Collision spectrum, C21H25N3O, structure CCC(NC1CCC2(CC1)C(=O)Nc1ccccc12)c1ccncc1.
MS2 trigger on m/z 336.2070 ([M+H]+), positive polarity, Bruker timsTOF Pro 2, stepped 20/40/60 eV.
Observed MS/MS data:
336.2080 : 100 C21H26N3O+
120.0814 : 40 C8H10N+
200.1074 : 26 C13H14NO+
92.0502 : 21 C6H6N+
158.0607 : 20 C10H8NO+
134.0607 : 15 C8H8NO+
146.0606 : 15 C9H8NO+
307.1688 : 12 C19H21N3O+
130.0658 : 11 C9H8N+
107.0610 : 11 C6H7N2+
217.1341 : 8 C13H17N2O+
132.0449 : 8 C8H6NO+
